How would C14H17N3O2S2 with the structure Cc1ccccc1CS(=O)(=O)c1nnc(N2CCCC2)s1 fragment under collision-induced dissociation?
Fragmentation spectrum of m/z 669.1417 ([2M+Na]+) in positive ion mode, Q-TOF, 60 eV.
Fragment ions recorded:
* 79.054 [2] C6H7+
* 105.070 [100] C8H9+
* 119.058 [31]
* 178.041 [8] C6H9N3NaS+
* 346.065 [35] C14H17N3NaO2S2+
CCS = 245.8
